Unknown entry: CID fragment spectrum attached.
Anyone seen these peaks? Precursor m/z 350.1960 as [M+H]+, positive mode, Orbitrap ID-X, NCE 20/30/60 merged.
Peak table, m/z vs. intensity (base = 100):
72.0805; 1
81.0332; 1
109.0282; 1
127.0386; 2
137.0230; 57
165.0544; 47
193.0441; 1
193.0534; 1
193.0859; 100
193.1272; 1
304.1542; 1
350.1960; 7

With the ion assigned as [M+H]+, the free molecule has mass 350.1960 - 1.0073 = 349.1887.
Searched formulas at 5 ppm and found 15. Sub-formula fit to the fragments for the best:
C17H29F2NO2S 0.0 ppm, 99%
C19H27NO5 -0.6 ppm, 99%
C14H28ClN5O3 +1.9 ppm, 2%
C10H26F3N7OS +4.5 ppm, 98%
Parsimony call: C19H27NO5 (-0.6 ppm, RDBE 7) beats C17H29F2NO2S, which covers the fragments equally but needs more heteroatom kinds.
Main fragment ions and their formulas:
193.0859 C11H13O3+, loss of C8H15NO2
165.0544 C9H9O3+, loss of C10H19NO2
137.0230 C7H5O3+, loss of C12H23NO2
Portions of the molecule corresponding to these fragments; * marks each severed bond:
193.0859 *C(=O)c1ccc(OCC)c(OCC)c1
Identified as CCOC(=O)C1CCCN(C(=O)c2ccc(OCC)c(OCC)c2)C1 (molecular formula C19H27NO5).
Exact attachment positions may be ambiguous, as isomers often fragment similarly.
